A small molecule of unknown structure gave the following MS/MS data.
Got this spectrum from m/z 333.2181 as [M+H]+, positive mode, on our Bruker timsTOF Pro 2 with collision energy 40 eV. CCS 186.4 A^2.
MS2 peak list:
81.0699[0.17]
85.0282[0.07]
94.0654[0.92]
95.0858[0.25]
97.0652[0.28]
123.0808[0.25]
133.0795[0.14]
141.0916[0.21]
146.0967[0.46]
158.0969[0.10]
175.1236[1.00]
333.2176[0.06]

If [M+H]+ is correct, the neutral compound is 333.2181 - 1.0073 = 332.2108 Da.
At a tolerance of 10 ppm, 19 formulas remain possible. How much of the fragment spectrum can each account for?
C19H28N2O3 +2.5 ppm, 96%
C17H25FN6 -5.0 ppm, 76%
C16H32N2O3S -7.6 ppm, 59%
Flag: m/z 141.0916 has no C17H25FN6-derived formula; C19H28N2O3 gives C8H13O2+.
With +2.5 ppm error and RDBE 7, C19H28N2O3 fits the fragments better than the alternatives.
Key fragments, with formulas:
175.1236 C11H15N2+, loss of C8H14O3
146.0967 C10H12N+, loss of C9H17NO3
97.0652 C6H9O+, loss of C13H20N2O2
95.0858 C7H11+, loss of C12H18N2O3
94.0654 C6H8N+, loss of C13H21NO3
Portions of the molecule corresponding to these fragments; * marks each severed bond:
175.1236 *N1CCC(*)(Cc2ccncc2)CC1
97.0652 *CC1CCCCO1
94.0654 *Cc1ccncc1
Answer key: 1-{4-hydroxy-4-[(pyridin-4-yl)methyl]piperidin-1-yl}-3-(oxan-2-yl)propan-1-one (C19H28N2O3); SMILES O=C(CCC1CCCCO1)N1CCC(O)(Cc2ccncc2)CC1
